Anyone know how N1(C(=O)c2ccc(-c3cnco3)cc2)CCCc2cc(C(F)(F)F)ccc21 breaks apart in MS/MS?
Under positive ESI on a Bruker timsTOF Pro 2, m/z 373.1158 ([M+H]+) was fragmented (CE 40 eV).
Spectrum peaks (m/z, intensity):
* (172.0400, 1.00)
* (144.0448, 0.26)
* (373.1155, 0.19)
* (89.0388, 0.07)
* (182.0779, 0.06)
* (116.0499, 0.06)
* (118.0416, 0.05)
* (200.0322, 0.04)
* (200.0687, 0.03)
* (130.0417, 0.03)
CCS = 185.3
